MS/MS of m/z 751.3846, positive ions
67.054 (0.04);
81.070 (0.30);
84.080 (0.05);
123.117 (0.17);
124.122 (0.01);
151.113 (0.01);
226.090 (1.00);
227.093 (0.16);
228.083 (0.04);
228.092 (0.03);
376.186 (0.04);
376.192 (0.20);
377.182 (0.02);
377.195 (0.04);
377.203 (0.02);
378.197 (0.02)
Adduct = [2M+H]+
Formula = C21H29NO3S
Precursor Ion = C42H59N2O6S2+
Fragments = 226.090 C11H16NO2S+, 123.117 C9H15+, 84.080 C5H10N+, 81.070 C6H9+, 67.054 C5H7+
Diagnostic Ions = 84.080 = tetrahydropyridinium (piperidine type)
Groups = amide, sulfone, benzene ring, piperidine
Smiles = O=C(C1CCC2(CCC2)CC1)N1CCC(S(=O)(=O)c2ccccc2)CC1
Instrument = Bruker timsTOF Pro 2
Collision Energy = 60 eV
